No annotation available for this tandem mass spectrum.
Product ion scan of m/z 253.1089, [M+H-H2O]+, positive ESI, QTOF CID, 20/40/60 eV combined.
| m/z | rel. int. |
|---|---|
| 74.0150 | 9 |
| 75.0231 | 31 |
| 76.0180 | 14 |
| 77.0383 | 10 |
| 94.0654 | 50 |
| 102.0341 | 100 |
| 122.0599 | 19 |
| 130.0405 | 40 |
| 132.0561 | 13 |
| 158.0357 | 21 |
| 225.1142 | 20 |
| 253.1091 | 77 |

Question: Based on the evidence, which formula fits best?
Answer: C14H14N4O2
Question: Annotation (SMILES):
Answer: c1cccc2nnc(C(=O)N3CC(O)C4(CC4)C3)nc12
